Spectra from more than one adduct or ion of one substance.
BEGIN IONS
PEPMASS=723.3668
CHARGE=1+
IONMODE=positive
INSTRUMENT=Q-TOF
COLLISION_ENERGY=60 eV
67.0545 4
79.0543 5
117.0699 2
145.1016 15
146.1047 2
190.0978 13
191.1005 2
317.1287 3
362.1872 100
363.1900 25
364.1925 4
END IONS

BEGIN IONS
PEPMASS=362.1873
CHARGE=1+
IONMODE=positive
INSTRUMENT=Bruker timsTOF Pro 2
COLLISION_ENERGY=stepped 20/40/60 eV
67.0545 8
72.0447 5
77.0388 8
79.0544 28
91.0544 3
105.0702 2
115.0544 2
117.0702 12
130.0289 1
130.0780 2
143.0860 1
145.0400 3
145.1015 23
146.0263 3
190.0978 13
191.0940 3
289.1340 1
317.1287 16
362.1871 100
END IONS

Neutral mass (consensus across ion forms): 361.1798 from 723.3668 as [2M+H]+, 361.1800 from 362.1873 as [M+H]+
formula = C22H23N3O2
fragments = from the [M+H]+ precursor, 317.1287 C20H17N2O2+; 190.0978 C10H12N3O+; 145.1015 C11H13+; 117.0702 C9H9+; 79.0544 C6H7+
smiles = c1(C(=O)N(C)C)cccc(-c2noc(C3C4C5CC6C7C5CC4C7C63)n2)c1
